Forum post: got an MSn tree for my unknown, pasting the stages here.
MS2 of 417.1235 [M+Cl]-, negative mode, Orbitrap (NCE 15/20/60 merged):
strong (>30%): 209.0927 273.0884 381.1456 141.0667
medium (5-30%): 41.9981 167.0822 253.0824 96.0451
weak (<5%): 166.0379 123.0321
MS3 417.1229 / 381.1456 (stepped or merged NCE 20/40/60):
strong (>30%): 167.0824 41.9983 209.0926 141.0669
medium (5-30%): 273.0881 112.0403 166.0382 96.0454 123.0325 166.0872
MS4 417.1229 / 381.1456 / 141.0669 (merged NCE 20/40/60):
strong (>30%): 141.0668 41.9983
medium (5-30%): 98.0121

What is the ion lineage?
C18H23ClFN2O6-, minus ClH gives C18H22FN2O6-, minus C12H13FO4 gives C6H9N2O2-
{"formula": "C18H23FN2O6", "smiles": "CC(C)C(NC(=O)OCc1ccccc1)C(=O)NC(CC(=O)O)C(=O)CF"}
